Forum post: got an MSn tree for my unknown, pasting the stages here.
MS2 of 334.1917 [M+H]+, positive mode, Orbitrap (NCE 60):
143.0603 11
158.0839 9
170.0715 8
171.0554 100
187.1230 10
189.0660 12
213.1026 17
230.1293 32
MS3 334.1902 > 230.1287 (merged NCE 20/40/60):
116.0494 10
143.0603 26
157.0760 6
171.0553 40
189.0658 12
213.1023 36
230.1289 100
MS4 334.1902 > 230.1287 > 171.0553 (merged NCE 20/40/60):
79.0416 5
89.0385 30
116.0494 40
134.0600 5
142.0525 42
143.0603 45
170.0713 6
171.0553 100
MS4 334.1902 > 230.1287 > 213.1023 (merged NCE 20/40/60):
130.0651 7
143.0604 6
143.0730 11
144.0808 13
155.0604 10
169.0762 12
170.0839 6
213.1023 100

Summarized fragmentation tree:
C21H24N3O+ -(C8H8)-> C13H16N3O+ -(C3H9N)-> C10H7N2O+
C21H24N3O+ -(C8H8)-> C13H16N3O+ -(H3N)-> C13H13N2O+
Question: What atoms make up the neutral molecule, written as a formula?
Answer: C21H23N3O
Question: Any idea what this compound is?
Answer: N-(1-PHENYLETHYL)-1-PROPYL-4-(PYRIDIN-4-YL)-1H-PYRROLE-2-CARBOXAMIDE
Question: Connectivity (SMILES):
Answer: CCCn1cc(-c2ccncc2)cc1C(=O)NC(C)c1ccccc1
